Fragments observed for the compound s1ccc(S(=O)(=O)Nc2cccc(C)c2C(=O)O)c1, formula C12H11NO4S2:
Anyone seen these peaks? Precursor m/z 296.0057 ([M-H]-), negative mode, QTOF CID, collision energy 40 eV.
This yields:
77.964 (3) <NO2S->
80.980 (3) <C4HS->
81.988 (10) <C4H2S->
82.996 (13) <C4H3S->
96.998 (25)
98.990 (4)
105.058 (100)
130.065 (6)
142.067 (4)
144.082 (10)
146.958 (9) <C4H3O2S2->
154.066 (19)
156.081 (17)
161.969 (5) <C4H4NO2S2->
169.021 (5) <C7H7NO2S->
173.030 (6)
186.039 (5)
187.046 (18)
188.054 (18)
252.015 (70) <C11H10NO2S2->
